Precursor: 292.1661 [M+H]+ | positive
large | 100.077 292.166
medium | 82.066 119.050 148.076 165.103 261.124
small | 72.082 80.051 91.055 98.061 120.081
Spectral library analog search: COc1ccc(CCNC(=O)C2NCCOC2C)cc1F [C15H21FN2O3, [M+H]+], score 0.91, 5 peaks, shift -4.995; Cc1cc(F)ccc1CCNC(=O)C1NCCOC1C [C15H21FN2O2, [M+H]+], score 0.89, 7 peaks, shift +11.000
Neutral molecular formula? C15H21N3O3
Structure, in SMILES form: CNC(=O)c1cccc(CNC(=O)C2NCCOC2C)c1
Name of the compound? (2R,3S)-2-methyl-N-{[3-(methylcarbamoyl)phenyl]methyl}morpholine-3-carboxamide
Which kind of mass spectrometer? Bruker timsTOF Pro 2
Which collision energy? stepped 20/40/60 eV
CCS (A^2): 164.3
